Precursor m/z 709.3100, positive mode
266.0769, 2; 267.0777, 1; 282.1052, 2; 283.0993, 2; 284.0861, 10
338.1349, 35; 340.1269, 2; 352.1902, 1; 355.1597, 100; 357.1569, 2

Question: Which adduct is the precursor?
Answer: [2M+H]+
Question: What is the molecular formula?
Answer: C18H24ClFN2O2
Question: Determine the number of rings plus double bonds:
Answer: 7
Question: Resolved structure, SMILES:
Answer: Cc1ccc(C(=O)N2CCC(C3CC(N)CCO3)CC2)c(F)c1Cl
Question: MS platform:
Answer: Bruker timsTOF Pro 2
Question: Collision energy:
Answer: 40 eV
Question: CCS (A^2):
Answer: 261.7
